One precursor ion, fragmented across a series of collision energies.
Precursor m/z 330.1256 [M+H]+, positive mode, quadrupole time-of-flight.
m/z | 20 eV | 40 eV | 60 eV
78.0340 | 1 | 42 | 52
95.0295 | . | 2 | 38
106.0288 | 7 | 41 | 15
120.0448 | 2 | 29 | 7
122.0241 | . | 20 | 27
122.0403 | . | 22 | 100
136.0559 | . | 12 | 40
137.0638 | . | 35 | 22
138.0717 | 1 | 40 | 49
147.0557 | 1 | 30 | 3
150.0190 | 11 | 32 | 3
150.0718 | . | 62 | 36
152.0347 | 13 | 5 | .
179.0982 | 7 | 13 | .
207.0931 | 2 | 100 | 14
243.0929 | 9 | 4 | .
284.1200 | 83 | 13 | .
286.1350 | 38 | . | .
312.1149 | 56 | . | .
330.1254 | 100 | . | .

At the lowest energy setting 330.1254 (C17H17FN3O3+) is the base peak; at the highest, 122.0403 (C7H5FN+) is.
{"fragments": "312.1149 C17H15FN3O2+, 286.1350 C16H17FN3O+, 284.1200 C16H15FN3O+, 207.0931 C11H12FN2O+, 179.0982 C10H12FN2+, 152.0347 C7H6NO3+, 150.0718 C9H9FN+, 150.0190 C7H4NO3+", "formula": "C17H16FN3O3", "smiles": "O=C(O)c1ccc(C(=O)N2CCN(c3cccc(F)c3)CC2)cn1", "name": "5-[4-(3-fluorophenyl)piperazine-1-carbonyl]pyridine-2-carboxylic acid"}
